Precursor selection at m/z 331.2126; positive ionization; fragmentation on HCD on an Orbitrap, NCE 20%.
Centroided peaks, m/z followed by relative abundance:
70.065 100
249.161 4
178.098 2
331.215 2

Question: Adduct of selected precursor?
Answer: [M+H]+
Question: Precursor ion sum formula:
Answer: C18H27N4O2+
Question: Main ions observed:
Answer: 70.065 C4H8N+
Question: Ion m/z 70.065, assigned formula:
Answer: C4H8N+
Question: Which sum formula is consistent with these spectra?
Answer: C18H26N4O2
Question: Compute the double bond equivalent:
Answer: 8
Question: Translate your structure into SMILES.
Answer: Cn1cc(C2CCCN2C(=O)NC2C3CCOC3C23CCC3)cn1
